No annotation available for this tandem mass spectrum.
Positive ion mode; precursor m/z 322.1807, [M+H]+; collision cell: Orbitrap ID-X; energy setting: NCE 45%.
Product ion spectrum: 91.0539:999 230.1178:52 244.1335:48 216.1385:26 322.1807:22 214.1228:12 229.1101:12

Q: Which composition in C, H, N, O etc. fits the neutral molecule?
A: C21H23NO2
Q: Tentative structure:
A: COc1ccc2c(c1)C(=O)N(Cc1ccccc1)C1CCCCC21
